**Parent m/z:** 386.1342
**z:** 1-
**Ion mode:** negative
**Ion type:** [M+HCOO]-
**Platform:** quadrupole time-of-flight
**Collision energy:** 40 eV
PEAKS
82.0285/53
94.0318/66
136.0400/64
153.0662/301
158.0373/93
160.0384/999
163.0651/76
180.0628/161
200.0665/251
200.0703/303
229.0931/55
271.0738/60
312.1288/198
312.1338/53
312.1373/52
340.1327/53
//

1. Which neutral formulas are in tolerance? C8H20ClF4N7O (+1.8 ppm), C16H18F3N3O2 (+2.6 ppm), C12H25Cl2N5O2 (-7.4 ppm), C16H24ClN3OS (+9.2 ppm), C17H24ClNO4 (-9.9 ppm); 57 CHNOPSFCl formulas within 10 ppm
2. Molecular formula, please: C16H18F3N3O2
3. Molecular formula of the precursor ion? C17H19F3N3O4-
4. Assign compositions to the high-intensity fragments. 312.1338 C15H17F3N3O-; 200.0703 C10H9F3N-; 180.0628 C10H8F2N-; 160.0384 C7H5F3N-; 153.0662 C7H9N2O2-; 136.0400 C7H6NO2-; 82.0285 C4H4NO-
5. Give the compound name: 5-{4-[4-(trifluoromethyl)phenyl]piperazine-1-carbonyl}pyrrolidin-2-one
6. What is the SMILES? O=C1CCC(C(=O)N2CCN(c3ccc(C(F)(F)F)cc3)CC2)N1
